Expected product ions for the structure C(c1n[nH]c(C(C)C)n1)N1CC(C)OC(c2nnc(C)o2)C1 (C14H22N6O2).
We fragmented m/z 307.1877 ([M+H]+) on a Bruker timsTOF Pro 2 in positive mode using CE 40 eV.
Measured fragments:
strong (>30%): 111.0560 [C5H7N2O+] 112.0776 [C6H10NO+] 196.1089 [C9H14N3O2+]
medium (5-30%): 99.0684 124.0877 [C6H10N3+] 138.1033 [C7H12N3+] 181.1454 [C9H17N4+] 223.1560 [C11H19N4O+]
